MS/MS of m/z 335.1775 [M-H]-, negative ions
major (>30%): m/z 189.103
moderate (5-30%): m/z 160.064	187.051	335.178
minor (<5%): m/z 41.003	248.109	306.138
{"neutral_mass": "336.1838", "formula": "C21H24N2O2", "fragments": "189.103 C11H13N2O-; 187.051 C10H7N2O2-; 160.064 C9H8N2O-; 41.003 C2HO-", "name": "N-(1-ethyl-2-oxo-1,2,3,4-tetrahydroquinolin-6-yl)-4-phenylbutanamide", "smiles": "CCN1C(=O)CCc2cc(NC(=O)CCCc3ccccc3)ccc21", "instrument": "Orbitrap ID-X", "collision_energy": "NCE 45"}
